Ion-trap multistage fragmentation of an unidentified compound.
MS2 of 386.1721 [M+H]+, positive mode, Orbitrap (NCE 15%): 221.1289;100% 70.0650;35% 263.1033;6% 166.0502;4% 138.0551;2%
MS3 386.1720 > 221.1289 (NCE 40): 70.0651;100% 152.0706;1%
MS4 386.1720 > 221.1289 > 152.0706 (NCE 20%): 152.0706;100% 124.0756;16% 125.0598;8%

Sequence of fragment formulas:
C20H24N3O5+ -(C8H7NO3)-> C12H17N2O2+ -(C4H7N)-> C8H10NO2+
Formula	C20H23N3O5
Smiles	COc1ccc(NC(=O)C2CCCN2C(=O)C(C)NC(=O)c2ccco2)cc1
